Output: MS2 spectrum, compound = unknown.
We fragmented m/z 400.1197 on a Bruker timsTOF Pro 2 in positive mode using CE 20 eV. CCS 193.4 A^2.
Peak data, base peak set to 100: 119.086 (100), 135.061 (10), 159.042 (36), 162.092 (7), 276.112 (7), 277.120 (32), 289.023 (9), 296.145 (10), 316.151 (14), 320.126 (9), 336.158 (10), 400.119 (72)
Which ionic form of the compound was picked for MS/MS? [M+H]+
Empirical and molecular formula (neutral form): C19H20F3NO3S
Structure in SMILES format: Cc1ccccc1CCNC(=O)CS(=O)(=O)Cc1ccc(C(F)(F)F)cc1
